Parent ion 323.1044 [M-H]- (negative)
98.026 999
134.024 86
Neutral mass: 324.1110. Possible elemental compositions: C18H16N2O4 (+2.1 ppm), C14H23F2O2PS (-2.4 ppm), C12H18F2N2O6 (-5.0 ppm); 62 CHNOPSFCl formulas within 10 ppm. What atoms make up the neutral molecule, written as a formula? C18H16N2O4. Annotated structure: O=C(Nc1ccccc1O)c1ccc(CN2C(=O)CCC2=O)cc1. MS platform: Bruker timsTOF Pro 2. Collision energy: 60 eV. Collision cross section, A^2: 183.9.
